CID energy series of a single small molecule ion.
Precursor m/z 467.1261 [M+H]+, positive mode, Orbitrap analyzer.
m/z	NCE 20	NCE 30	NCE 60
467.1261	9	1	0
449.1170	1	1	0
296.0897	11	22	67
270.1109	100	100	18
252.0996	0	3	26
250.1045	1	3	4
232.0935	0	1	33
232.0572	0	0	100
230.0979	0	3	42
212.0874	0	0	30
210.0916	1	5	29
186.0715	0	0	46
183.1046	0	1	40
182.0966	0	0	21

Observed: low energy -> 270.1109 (C14H15F3NO+) base peak; high energy -> 232.0572 (C13H8F2NO+) base peak.
Main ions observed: 296.0897 C15H13F3NO2+; 270.1109 C14H15F3NO+; 252.0996 C14H13F3N+; 232.0935 C14H12F2N+; 232.0572 C13H8F2NO+; 230.0979 C14H13FNO+; 210.0916 C14H12NO+; 182.0966 C13H12N+. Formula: C22H21F3N2O4S. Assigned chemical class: Anilides. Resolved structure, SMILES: Cc1c(C(=O)Nc2ccc(S(C)(=O)=O)cc2)cn(CCO)c1-c1ccccc1C(F)(F)F. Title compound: Esaxerenone.
